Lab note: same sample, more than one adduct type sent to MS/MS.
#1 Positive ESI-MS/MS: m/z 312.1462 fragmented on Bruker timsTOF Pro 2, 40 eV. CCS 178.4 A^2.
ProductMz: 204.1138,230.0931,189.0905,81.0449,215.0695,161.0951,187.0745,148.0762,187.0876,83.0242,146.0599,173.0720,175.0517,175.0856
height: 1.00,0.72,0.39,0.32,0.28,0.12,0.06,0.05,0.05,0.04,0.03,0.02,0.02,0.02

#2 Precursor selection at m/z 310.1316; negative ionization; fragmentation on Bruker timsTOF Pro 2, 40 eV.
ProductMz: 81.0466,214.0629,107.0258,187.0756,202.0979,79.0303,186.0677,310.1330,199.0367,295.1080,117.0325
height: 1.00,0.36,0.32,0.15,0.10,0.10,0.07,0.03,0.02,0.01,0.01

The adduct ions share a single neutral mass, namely 311.1389 from 312.1462 as [M+H]+; 311.1389 from 310.1316 as [M-H]-.
Neutral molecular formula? C16H17N5O2. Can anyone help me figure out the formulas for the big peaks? from the [M+H]+ precursor, 230.0931 C12H12N3O2+, 215.0695 C11H9N3O2+, 204.1138 C11H14N3O+, 187.0876 C11H11N2O+, 81.0449 C4H5N2+. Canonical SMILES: COc1cccc(-c2cc(NC(=O)Cc3ccn[nH]3)n(C)n2)c1. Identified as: N-[3-(3-methoxyphenyl)-1-methyl-1H-pyrazol-5-yl]-2-(1H-pyrazol-5-yl)acetamide.
